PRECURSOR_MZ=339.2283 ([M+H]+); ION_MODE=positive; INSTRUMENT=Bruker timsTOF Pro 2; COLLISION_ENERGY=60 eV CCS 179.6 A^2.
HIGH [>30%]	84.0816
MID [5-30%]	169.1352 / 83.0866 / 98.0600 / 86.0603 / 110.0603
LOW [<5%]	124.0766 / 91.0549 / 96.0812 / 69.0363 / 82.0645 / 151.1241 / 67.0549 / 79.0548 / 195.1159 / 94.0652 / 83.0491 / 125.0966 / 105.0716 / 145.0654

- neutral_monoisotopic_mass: 338.2206
- Exercise: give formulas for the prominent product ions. 169.1352 C9H17N2O+; 98.0600 C5H8NO+; 86.0603 C4H8NO+; 84.0816 C5H10N+; 83.0866 C6H11+
- What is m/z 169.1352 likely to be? C9H17N2O+
- Neutral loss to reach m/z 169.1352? C9H14O3
- Which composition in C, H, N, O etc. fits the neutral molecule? C18H30N2O4
- Total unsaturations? 5
- functional_groups: carboxylic acid; amide; lactam; piperidine
- Structure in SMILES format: CC(C)CC(C)(CC(=O)O)C(=O)N1CCCC(N2CCCC2=O)C1
- Any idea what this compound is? 3,5-dimethyl-3-[3-(2-oxopyrrolidin-1-yl)piperidine-1-carbonyl]hexanoic acid
